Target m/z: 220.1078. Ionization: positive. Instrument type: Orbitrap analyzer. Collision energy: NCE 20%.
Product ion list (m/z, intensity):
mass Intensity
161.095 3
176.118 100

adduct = [M+H]+
neutral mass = 219.1008
candidate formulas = C11H13N3O2 (-1.2 ppm), C6H14ClN7 (+2.7 ppm), C6H13F4N3O (+4.8 ppm)
formula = C11H13N3O2
neutral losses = CO2 (carbon dioxide) to 176.118
smiles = Cc1c(C(=O)O)cc(C)n1-c1ccn(C)n1
